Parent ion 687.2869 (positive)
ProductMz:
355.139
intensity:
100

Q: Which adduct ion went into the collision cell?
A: [2M+Na]+
Q: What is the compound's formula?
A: C16H20N4O4
Q: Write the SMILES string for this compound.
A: O=C(O)CCC1CCCCN1C(=O)Cn1nc2ccccn2c1=O
Q: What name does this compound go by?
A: 3-[1-(2-{3-oxo-2H,3H-[1,2,4]triazolo[4,3-a]pyridin-2-yl}acetyl)piperidin-2-yl]propanoic acid
Q: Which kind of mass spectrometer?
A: Bruker timsTOF Pro 2
Q: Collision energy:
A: 40 eV
Q: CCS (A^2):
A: 244.8
